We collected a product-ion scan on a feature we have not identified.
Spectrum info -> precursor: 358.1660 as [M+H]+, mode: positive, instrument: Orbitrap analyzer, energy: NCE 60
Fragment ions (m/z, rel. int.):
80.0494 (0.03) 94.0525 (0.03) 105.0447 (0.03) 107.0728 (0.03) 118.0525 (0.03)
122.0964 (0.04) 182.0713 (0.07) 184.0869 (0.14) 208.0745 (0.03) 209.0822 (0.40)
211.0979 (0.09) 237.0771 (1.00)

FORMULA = C21H19N5O
SMILES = n12ccccc1nc(-c1ccncc1)c2NC(=O)Nc1ccc(C)c(C)c1
NAME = 1-(3,4-DIMETHYLPHENYL)-3-[2-(PYRIDIN-4-YL)IMIDAZO[1,2-A]PYRIDIN-3-YL]UREA
